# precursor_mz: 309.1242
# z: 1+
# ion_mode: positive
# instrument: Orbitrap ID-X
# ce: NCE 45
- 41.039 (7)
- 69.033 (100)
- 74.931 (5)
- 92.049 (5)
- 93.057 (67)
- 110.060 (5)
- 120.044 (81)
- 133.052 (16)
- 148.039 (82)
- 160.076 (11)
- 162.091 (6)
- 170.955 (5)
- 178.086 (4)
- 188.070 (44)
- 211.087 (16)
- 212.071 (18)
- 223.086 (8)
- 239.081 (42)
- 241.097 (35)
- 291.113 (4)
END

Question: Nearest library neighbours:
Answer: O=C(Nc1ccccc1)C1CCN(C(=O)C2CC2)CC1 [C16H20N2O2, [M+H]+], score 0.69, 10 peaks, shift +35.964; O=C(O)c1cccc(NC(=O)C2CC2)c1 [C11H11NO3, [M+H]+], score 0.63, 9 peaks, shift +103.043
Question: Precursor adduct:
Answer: [M+H]+
Question: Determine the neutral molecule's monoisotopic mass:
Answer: 308.1161
Question: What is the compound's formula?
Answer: C18H16N2O3
Question: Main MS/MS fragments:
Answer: 148.039 C8H6NO2+, 120.044 C7H6NO+, 69.033 C4H5O+
Question: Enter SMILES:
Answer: c1(NC(=O)C2CC2)ccc2c(c1)C(=O)Nc1cc(C)ccc1O2
